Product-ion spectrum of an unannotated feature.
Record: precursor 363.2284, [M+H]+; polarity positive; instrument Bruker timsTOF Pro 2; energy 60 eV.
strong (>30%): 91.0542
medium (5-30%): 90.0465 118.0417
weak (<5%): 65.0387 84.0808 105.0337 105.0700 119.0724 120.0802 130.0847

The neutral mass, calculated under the [M+H]+ assumption, is 363.2284 - 1.0073 = 362.2211 Da.
Accurate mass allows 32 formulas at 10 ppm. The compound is C20H30N2O4 (+1.6 ppm, 7 rings plus double bonds).
Major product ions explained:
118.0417 C8H6O+, loss of C12H25N2O3
91.0542 C7H7+, loss of C13H24N2O4; benzyl/tropylium
90.0465 C7H6+, loss of C13H25N2O4
84.0808 C5H10N+, loss of C15H21NO4
Structural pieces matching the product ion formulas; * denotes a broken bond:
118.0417 *Cc1ccc(C(*)=O)cc1
91.0542 *Cc1ccc(*)cc1
90.0465 *Cc1ccc(*)cc1
84.0808 *CN(*)C(C)CC
ID: C(c1ccc(C(=O)N(CC(=O)O)C(C)CC)cc1)N1CC(C)OC(C)C1  FORMULA: C20H30N2O4
